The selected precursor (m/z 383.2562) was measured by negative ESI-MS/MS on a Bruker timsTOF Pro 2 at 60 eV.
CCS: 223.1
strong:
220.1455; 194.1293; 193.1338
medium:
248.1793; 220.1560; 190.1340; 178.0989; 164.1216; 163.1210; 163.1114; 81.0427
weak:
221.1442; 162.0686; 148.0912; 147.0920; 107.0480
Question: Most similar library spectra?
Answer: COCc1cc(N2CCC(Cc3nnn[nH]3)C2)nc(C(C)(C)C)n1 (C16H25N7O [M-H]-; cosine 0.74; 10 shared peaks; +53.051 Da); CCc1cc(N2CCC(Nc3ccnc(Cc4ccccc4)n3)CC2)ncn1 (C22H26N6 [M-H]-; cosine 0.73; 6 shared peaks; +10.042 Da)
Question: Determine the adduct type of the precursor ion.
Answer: [M-H]-
Question: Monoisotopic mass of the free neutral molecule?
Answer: 384.2638
Question: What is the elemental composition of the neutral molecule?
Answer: C21H32N6O
Question: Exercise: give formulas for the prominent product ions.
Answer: 248.1793 C14H22N3O-; 178.0989 C9H12N3O-; 164.1216 C9H14N3-
Question: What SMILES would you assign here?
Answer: CCc1cc(N2CCC(Nc3cc(COC)nc(C(C)(C)C)n3)CC2)ncn1
